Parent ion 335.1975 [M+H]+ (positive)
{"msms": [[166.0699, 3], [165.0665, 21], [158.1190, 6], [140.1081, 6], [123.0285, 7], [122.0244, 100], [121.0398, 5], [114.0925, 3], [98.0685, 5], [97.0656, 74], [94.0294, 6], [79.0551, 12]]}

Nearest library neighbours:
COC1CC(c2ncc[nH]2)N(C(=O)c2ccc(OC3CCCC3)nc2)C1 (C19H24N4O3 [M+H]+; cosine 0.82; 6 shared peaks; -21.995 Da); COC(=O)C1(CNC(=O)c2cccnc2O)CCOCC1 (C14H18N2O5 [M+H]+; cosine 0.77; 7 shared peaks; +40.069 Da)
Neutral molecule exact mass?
334.1893
MolecularFormula:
C18H26N2O4
Determine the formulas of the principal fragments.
165.0665 C8H9N2O2+, 158.1190 C8H16NO2+, 122.0244 C6H4NO2+, 97.0656 C6H9O+, 79.0551 C6H7+
Please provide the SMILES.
CC(C)COc1ncccc1C(=O)N1CCOC2(CCCOC2)C1
MS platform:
Bruker timsTOF Pro 2
Which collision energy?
40 eV
CCS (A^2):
178.8
